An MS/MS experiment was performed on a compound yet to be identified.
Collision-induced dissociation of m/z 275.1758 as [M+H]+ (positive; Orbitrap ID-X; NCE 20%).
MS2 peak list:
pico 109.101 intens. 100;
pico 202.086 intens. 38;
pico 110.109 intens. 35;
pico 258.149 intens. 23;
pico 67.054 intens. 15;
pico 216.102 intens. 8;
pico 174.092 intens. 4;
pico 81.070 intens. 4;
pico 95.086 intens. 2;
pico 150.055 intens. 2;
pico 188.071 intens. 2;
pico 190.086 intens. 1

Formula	C16H22N2O2
Smiles	COc1cc(OC2C(C)(C)C(N)C2(C)C)ccc1C#N
